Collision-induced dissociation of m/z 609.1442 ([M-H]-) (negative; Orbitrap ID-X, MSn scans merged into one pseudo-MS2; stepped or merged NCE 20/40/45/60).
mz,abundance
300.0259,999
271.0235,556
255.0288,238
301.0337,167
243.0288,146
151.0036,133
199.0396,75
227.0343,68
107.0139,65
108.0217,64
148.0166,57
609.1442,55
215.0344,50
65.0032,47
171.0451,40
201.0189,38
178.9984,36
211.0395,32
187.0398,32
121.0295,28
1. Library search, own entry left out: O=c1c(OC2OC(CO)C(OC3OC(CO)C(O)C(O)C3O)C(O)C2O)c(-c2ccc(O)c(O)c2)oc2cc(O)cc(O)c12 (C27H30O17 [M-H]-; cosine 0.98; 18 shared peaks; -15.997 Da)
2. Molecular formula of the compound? C27H30O16
3. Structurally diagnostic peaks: 151.0036 = flavonoid A-ring RDA ion (1,3A-)
4. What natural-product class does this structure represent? Shikimates and Phenylpropanoids; Flavonoids
5. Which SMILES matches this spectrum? CC1OC(OCC2OC(Oc3c(-c4ccc(O)c(O)c4)oc4cc(O)cc(O)c4c3=O)C(O)C(O)C2O)C(O)C(O)C1O
6. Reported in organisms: Hypericum perforatum, Styphnolobium japonicum, Vitis vinifera, among others
